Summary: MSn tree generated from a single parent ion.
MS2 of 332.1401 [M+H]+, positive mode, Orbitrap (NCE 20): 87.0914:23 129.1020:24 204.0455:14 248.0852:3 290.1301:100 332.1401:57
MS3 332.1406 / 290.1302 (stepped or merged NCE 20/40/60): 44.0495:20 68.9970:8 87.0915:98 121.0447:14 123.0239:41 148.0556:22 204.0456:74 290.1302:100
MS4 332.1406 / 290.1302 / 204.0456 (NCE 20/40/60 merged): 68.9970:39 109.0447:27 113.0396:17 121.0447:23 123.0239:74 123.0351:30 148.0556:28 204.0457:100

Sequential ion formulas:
C17H19FN3O3+, minus C2H2O gives C15H17FN3O2+, minus C4H10N2 gives C11H7FNO2+
formula	C17H18FN3O3
smiles	CC(=O)N1CCN(C(=O)Cc2cc(-c3ccc(F)cc3)on2)CC1
